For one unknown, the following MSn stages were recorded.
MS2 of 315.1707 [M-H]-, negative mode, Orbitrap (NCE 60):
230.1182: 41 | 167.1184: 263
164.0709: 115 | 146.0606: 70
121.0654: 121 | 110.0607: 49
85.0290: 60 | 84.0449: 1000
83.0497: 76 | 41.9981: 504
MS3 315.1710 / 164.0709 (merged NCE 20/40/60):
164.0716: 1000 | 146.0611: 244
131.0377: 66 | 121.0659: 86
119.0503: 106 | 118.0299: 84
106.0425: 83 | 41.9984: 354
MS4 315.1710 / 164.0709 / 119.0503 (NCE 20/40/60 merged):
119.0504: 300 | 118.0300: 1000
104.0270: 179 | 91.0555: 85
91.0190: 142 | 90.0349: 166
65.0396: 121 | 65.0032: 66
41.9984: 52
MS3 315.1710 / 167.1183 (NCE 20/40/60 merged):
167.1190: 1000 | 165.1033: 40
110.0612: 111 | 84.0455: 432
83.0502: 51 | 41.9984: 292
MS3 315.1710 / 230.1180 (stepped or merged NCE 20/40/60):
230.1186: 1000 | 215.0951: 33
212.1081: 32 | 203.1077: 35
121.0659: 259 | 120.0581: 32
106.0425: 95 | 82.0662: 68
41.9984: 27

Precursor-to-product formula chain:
C18H23N2O3-, minus C9H13NO gives C9H10NO2-, minus CH3NO gives C8H7O-
C18H23N2O3-, minus C9H8O2 gives C9H15N2O-
C18H23N2O3-, minus C4H7NO gives C14H16NO2-
{"formula": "C18H24N2O3", "smiles": "CCc1ccc(O)c(C(=O)N2CCC(NC(=O)C3CC3)CC2)c1", "name": "N-[1-(5-ethyl-2-hydroxybenzoyl)piperidin-4-yl]cyclopropanecarboxamide"}
